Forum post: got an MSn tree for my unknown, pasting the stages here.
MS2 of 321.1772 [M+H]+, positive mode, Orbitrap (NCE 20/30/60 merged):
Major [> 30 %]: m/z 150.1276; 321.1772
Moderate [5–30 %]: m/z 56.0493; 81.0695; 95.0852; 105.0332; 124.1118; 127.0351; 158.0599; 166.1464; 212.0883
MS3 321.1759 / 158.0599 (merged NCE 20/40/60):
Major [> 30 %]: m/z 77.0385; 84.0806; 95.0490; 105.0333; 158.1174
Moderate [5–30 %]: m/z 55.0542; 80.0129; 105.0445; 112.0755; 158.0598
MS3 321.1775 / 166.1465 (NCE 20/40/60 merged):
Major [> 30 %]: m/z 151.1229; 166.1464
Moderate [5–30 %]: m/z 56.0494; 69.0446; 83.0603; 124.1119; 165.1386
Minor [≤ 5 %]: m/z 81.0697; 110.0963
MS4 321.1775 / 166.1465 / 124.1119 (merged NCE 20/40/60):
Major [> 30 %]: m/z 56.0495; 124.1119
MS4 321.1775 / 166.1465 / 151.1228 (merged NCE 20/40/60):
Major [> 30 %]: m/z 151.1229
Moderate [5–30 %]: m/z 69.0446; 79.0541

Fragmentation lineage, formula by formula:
C18H23F2N2O+, minus C8H15F2N gives C10H8NO+
C18H23F2N2O+, minus C8H5F2O gives C10H18N2+, minus C2H4N gives C8H14N+
C18H23F2N2O+, minus C8H5F2O gives C10H18N2+, minus CH3 gives C9H15N2+
What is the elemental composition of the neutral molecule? C18H22F2N2O. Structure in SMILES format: O=C(Cc1ccc(F)cc1F)N1CC(N2CC3CCCC3C2)C1.
